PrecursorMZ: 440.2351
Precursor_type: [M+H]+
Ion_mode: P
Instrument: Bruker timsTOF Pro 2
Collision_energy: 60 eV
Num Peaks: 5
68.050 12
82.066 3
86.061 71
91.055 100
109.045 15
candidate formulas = C25H30FN3O3 (+1.6 ppm), C15H34N7O6P (-6.8 ppm), C20H36ClF2N3OS (+9.7 ppm); 95 CHNOPSFCl formulas within 10 ppm
formula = C25H30FN3O3
fragments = 109.045 C7H6F+; 86.061 C4H8NO+; 82.066 C5H8N+; 68.050 C4H6N+
diagnostic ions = 109.045 = fluorobenzyl
smiles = CC1CC(NC(=O)C2CC(O)CN2C(=O)Cc2ccccc2F)CN1Cc1ccccc1
